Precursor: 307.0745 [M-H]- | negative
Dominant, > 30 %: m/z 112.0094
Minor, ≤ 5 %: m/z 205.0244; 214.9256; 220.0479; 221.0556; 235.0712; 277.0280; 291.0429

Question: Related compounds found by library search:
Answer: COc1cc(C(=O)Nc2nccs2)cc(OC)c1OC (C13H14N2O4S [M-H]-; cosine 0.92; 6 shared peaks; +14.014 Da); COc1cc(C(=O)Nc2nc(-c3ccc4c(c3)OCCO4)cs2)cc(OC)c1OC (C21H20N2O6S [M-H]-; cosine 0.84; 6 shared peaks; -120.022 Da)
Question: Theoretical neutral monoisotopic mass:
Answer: 308.0831
Question: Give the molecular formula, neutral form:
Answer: C14H16N2O4S
Question: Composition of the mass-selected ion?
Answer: C14H15N2O4S-
Question: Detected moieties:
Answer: amide; methoxy; benzene ring; thiazole
Question: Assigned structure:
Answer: COc1cc(C(=O)Nc2nc(C)cs2)cc(OC)c1OC
Question: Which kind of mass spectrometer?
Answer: Orbitrap ID-X
Question: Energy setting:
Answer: NCE 45%
